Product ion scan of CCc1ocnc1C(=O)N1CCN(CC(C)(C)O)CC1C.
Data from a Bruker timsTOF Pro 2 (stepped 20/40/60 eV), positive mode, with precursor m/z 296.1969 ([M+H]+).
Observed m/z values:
68.0136 (Intensität 3)
98.0971 (Intensität 3)
111.0922 (Intensität 2)
112.1125 (Intensität 4)
123.0557 (Intensität 27)
124.0397 (Intensität 82)
155.1544 (Intensität 2)
167.0819 (Intensität 28)
181.0976 (Intensität 4)
207.1131 (Intensität 16)
221.1287 (Intensität 21)
235.1444 (Intensität 8)
278.1870 (Intensität 100)
296.1971 (Intensität 86)
Collision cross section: 173.7
